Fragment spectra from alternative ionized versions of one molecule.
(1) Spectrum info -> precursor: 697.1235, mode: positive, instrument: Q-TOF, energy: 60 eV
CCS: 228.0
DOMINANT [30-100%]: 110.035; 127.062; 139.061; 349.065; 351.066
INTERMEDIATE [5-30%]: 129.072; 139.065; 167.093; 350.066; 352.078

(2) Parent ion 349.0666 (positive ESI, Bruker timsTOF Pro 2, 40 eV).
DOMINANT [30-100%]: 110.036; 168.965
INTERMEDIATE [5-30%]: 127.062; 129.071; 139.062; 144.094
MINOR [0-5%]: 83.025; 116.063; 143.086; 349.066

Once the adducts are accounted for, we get 348.0581 from 697.1235 as [2M+H]+; 348.0593 from 349.0666 as [M+H]+.
{"formula": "C15H17BrN4O", "fragments": "from the [M+H]+ precursor, 168.965 C7H6Br+, 139.062 C5H7N4O+, 129.071 C10H9+, 127.062 C4H7N4O+, 110.036 C4H4N3O+", "name": "3-{2-[(4-bromophenyl)methyl]pyrrolidine-1-carbonyl}-1-methyl-1H-1,2,4-triazole", "smiles": "Cn1cnc(C(=O)N2CCCC2Cc2ccc(Br)cc2)n1"}
